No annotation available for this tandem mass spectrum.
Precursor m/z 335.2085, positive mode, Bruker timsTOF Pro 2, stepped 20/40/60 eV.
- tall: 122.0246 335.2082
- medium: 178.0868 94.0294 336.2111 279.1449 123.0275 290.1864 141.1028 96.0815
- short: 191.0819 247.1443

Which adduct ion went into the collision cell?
[M+H]+
What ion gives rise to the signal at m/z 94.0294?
C5H4NO+
Formula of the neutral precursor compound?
C17H26N4O3
Anyone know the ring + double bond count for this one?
7
Functional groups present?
amide; tertiary amine; pyridine; piperidine
Best-matching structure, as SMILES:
CC(C)COc1ccc(C(=O)NC2CCN(CC(N)=O)CC2)cn1
